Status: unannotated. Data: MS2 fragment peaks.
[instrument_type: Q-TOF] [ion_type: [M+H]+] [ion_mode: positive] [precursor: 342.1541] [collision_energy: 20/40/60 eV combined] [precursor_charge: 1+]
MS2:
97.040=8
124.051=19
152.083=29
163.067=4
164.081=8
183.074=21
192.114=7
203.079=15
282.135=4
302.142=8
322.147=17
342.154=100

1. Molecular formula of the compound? C15H18F3N5O
2. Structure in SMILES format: CCn1ccnc(NCC2CCc3nc(C(F)(F)F)cn3C2)c1=O
